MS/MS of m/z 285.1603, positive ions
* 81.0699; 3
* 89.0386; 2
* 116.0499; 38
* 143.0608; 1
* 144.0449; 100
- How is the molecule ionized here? [M+H]+
- Neutral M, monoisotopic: 284.1525
- Which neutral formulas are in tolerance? C17H20N2O2 (+1.9 ppm), C14H21FN2O3 (-2.1 ppm), C15H25O3P (-3.9 ppm), C9H24N4O4S (+4.2 ppm); 23 CHNOPSFCl formulas within 10 ppm
- Provide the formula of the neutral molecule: C17H20N2O2
- Canonical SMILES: O=C(c1ccc2cc[nH]c2c1)N1CCOC2CCCCC21
- Instrument: Bruker timsTOF Pro 2
- Which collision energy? 40 eV
- Collision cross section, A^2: 167.4
